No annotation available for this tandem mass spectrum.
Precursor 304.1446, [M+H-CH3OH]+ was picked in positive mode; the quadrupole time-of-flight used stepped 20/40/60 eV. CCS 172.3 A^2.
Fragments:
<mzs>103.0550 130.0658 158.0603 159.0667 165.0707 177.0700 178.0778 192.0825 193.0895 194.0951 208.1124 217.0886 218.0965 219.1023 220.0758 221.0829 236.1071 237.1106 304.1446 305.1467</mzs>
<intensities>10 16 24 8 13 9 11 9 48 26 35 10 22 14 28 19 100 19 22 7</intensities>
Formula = C20H21N3O2
Smiles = COC(C)(C(=O)Nc1cccc(Cn2cccn2)c1)c1ccccc1
